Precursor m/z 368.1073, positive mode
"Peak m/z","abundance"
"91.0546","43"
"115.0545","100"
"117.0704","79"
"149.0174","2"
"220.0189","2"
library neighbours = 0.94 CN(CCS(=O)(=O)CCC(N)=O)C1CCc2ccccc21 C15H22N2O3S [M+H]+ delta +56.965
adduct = [M+H]+
neutral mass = 367.0991
formula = C19H17N3O3S
precursor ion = C19H18N3O3S+
diagnostic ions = 91.0546 = benzyl/tropylium
smiles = COC(=O)c1cc(C)nc2nc(SCC=Cc3ccccc3)[nH]c(=O)c12
instrument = Bruker timsTOF Pro 2
collision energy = 60 eV
ccs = 189.8
